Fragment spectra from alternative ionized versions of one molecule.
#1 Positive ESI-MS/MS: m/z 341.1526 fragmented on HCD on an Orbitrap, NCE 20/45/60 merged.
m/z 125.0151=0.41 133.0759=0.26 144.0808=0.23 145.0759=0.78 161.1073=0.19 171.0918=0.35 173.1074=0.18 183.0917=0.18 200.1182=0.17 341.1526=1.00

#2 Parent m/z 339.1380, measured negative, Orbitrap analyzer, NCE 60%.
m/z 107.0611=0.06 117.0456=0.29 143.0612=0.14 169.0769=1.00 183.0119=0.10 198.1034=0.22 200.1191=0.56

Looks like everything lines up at 340.1453 from 341.1526 as [M+H]+; 340.1453 from 339.1380 as [M-H]- neutral.
{"formula": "C19H21ClN4", "fragments": "from the [M-H]- precursor, 200.1191 C12H14N3-; 198.1034 C12H12N3-; 169.0769 C11H9N2-; 143.0612 C9H7N2-; 117.0456 C7H5N2-", "smiles": "Clc1cccc(CN=C2Nc3ccccc3NC23CCNCC3)c1", "name": "Liproxstatin-1"}
